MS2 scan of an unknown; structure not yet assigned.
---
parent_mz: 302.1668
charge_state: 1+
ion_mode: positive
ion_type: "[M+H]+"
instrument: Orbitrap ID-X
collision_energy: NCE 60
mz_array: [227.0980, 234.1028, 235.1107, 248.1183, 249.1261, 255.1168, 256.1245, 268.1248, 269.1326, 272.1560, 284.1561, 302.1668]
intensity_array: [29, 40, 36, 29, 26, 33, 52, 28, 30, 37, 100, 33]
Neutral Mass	301.1590
Fragments	284.1561 C17H19FN3+, 256.1245 C15H15FN3+, 234.1028 C15H12N3+
Formula	C17H20FN3O
Rdbe	9
Smiles	Cc1ccc(C)c(Nc2ncnc(C3CCOCC3)c2F)c1
